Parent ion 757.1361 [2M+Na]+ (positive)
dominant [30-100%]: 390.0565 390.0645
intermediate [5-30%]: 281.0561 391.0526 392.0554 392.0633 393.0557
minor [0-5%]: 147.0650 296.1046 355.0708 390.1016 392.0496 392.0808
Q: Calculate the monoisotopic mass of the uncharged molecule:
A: 367.0724
Q: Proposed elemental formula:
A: C19H14ClN3O3
Q: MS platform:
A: Bruker timsTOF Pro 2
Q: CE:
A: 40 eV
Q: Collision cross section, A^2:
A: 252.9
